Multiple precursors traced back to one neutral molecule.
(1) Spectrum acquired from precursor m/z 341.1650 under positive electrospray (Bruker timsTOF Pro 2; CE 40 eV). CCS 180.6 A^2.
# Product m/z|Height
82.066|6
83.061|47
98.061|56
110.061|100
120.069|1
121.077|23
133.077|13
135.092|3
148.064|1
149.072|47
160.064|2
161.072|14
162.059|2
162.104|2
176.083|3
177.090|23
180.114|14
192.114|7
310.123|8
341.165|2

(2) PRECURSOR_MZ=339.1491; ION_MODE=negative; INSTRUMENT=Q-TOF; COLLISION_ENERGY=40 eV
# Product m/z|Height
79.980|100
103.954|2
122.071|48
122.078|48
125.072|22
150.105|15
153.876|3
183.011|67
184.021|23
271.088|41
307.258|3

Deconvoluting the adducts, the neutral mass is 340.1577 from 341.1650 as [M+H]+; 340.1564 from 339.1491 as [M-H]-.
Neutral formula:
C15H24N4O3S
Peak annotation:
from the [M+H]+ precursor, 149.072 C8H9N2O+, 121.077 C7H9N2+, 110.061 C6H8NO+, 98.061 C5H8NO+, 83.061 C4H7N2+
Annotated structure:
CN1C(=O)CC(CNS(=O)(=O)CCC2CC2)C1c1nccn1C
